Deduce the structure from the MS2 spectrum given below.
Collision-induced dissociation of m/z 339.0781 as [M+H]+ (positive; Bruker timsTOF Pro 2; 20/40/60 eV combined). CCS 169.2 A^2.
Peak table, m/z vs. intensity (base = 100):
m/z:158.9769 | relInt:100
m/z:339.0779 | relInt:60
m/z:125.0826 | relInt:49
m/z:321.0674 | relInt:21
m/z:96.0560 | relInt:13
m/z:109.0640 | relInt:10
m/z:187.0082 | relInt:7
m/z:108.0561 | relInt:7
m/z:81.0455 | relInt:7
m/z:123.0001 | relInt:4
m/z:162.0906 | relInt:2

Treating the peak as [M+H]+ leaves a neutral of 339.0781 - 1.0073 = 338.0708 Da.
Accurate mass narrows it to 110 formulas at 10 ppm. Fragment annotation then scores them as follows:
C11H11FN8O2S -0.4 ppm, 100%
C10H13ClF2N6O3 +0.7 ppm, 100%
C9H13F2N6O4P +1.3 ppm, 100%
C12H17Cl2FN4O2 -1.3 ppm, 100%
C15H16Cl2N4O +2.1 ppm, 100%
Candidate C15H16Cl2N4O preferred (+2.1 ppm, RDBE 9); candidates such as C11H11FN8O2S achieve the same coverage only with more heteroatom kinds.
The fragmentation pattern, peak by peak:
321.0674 C15H15Cl2N4+, loss of water (H2O)
187.0082 C9H9Cl2+, loss of C6H8N4O
158.9769 C7H5Cl2+, loss of C8H12N4O
125.0826 C5H9N4+, loss of C10H8Cl2O
123.0001 C7H4Cl+, loss of C8H13ClN4O
108.0561 C5H6N3+, loss of C10H11Cl2NO
96.0560 C4H6N3+, loss of C11H11Cl2NO
81.0455 C4H5N2+, loss of C11H12Cl2N2O
For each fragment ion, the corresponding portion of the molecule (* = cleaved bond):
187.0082 *C(C)Cc1ccc(Cl)cc1Cl
158.9769 *Cc1ccc(Cl)cc1Cl
125.0826 *NCc1nccc(N)n1
108.0561 *Cc1nccc(N)n1
The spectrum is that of N-[(4-aminopyrimidin-2-yl)methyl]-3-(2,4-dichlorophenyl)-2-methylpropanamide, C15H16Cl2N4O, SMILES CC(Cc1ccc(Cl)cc1Cl)C(=O)NCc1nccc(N)n1.
